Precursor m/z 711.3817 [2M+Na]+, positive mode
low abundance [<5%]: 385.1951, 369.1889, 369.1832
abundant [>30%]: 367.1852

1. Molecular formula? C17H24N6O2
2. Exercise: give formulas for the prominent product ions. 367.1852 C17H24N6NaO2+
3. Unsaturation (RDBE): 9
4. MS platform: Bruker timsTOF Pro 2
5. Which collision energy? 60 eV
6. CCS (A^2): 266.0
